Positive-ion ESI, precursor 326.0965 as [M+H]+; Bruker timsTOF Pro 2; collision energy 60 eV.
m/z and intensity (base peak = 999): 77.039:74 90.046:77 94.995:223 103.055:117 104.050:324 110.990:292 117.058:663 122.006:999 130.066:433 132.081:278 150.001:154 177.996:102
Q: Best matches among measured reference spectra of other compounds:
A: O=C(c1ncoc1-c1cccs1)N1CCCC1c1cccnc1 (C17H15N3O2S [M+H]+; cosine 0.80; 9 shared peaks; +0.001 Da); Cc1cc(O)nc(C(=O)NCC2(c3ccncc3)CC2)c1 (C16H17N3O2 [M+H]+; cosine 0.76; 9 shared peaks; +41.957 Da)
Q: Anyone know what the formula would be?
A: C17H15N3O2S
Q: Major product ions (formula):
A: 132.081 C9H10N+, 130.066 C9H8N+, 122.006 C6H4NS+, 117.058 C8H7N+, 104.050 C7H6N+
Q: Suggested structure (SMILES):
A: O=C(NCC1(c2ccncc2)CC1)c1ncoc1-c1cccs1
Q: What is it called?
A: N-{[1-(pyridin-4-yl)cyclopropyl]methyl}-5-(thiophen-2-yl)-1,3-oxazole-4-carboxamide
